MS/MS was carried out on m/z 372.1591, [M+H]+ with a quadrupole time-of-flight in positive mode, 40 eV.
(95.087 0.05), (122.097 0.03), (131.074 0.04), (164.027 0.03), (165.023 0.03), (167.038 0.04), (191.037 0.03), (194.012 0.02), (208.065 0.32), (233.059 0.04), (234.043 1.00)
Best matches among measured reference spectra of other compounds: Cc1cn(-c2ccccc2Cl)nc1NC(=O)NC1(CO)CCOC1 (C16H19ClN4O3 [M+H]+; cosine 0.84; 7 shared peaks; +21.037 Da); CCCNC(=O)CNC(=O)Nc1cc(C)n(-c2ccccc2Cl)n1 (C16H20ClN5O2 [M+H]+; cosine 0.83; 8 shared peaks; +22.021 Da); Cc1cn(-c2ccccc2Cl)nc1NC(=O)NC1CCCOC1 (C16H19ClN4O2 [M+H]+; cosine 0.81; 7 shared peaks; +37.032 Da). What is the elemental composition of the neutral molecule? C19H22ClN5O. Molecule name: 3-[1-(2-chlorophenyl)-5-methyl-1H-pyrazol-3-yl]-1-[(4-cyanocyclohexyl)methyl]urea. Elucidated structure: c1cccc(-n2nc(NC(=O)NCC3CCC(C#N)CC3)cc2C)c1Cl.
